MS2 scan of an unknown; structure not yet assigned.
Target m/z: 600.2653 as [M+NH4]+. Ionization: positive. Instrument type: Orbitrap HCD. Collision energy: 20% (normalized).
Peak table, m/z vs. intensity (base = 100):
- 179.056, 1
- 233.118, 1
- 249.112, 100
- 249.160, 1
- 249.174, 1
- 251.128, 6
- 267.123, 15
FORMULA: C28H38O13
SMILES: C1(OCC2Cc3cc(OC)c(O)c(OC)c3C(c3cc(OC)c(O)c(OC)c3)C2CO)OC(CO)C(O)C(O)C1O
